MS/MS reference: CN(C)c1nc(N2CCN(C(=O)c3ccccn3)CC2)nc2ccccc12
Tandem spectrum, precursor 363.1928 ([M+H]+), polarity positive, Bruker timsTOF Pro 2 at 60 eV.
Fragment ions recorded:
	78.0340=100.0
	105.0451=42.5
	106.0291=16.0
	131.0607=11.3
	143.0610=25.9
	145.0769=17.3
	149.0715=14.4
	170.0720=9.7
	172.0876=35.9
	199.0988=14.4
	213.1142=7.6
	215.1300=31.4
